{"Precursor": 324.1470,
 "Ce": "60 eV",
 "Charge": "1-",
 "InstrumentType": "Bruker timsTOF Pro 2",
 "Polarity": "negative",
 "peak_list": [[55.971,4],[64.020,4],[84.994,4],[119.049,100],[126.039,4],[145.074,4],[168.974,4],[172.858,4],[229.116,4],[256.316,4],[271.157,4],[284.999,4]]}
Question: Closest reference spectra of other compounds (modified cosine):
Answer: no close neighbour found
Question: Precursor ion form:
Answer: [M-H]-
Question: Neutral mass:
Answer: 325.1539
Question: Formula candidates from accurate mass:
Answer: C17H19N5O2 (+1.2 ppm), C9H20F5N5O2 (+1.7 ppm), C16H23NO6 (+5.3 ppm), C13H25ClFN3O3 (-7.9 ppm), C10H24N5O5P (+8.5 ppm); 30 CHNOPSFCl formulas within 10 ppm
Question: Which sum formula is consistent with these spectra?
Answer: C17H19N5O2
Question: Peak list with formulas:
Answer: 119.049 C8H7O-; 64.020 C4H2N-
Question: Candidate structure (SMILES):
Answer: CC(=O)Nc1ccc(C)cc1NCc1cc(-c2cnn(C)c2)no1
Question: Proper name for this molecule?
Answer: N-[4-methyl-2-({[3-(1-methyl-1H-pyrazol-4-yl)-1,2-oxazol-5-yl]methyl}amino)phenyl]acetamide
